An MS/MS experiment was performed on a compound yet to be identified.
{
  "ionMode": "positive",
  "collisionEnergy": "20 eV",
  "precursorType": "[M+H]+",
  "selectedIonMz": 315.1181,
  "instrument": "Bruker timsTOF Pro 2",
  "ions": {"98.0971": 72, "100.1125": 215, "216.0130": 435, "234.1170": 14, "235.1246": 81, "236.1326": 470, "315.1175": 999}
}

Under [M+H]+, neutral M equals 315.1181 - 1.0073 = 314.1108 Da.
Accurate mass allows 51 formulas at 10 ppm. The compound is C14H19FN2O3S (+2.5 ppm, 6 rings plus double bonds).
MS2 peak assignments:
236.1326 C13H17FN2O+, loss of CH3O2S
235.1246 C13H16FN2O+, loss of CH4O2S
216.0130 C8H7FNO3S+, loss of C6H13N
100.1125 C6H14N+, loss of C8H6FNO3S
98.0971 C6H12N+, loss of C8H8FNO3S
The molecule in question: N-[4-fluoro-2-(3-methylpiperidine-1-carbonyl)phenyl]methanesulfonamide (C14H19FN2O3S), SMILES CC1CCCN(C(=O)c2cc(F)ccc2NS(C)(=O)=O)C1.
Can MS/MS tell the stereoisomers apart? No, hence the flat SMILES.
